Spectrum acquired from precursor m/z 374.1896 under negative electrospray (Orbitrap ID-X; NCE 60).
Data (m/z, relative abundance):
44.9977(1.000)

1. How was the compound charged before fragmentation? [M+HCOO]-
2. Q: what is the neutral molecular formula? C16H25F2N3O2
3. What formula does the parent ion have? C17H26F2N3O4-
4. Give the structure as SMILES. O=C(NC1CCN(C(=O)C2CC2)CC1)NC1CCC(F)(F)CC1
